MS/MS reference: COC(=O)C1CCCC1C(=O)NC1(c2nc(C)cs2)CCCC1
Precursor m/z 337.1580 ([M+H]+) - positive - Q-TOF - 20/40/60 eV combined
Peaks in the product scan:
# Big peaks [> 30 %]
166.069 [C9H12NS+]
# Mid-size peaks [5–30 %]
100.022 [C4H6NS+],168.066 [C8H10NO3+],337.159 [C17H25N2O3S+]
# Small peaks [≤ 5 %]
67.054 [C5H7+],112.022 [C5H6NS+],138.038 [C7H8NS+],164.053 [C9H10NS+]
CCS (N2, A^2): 176.9
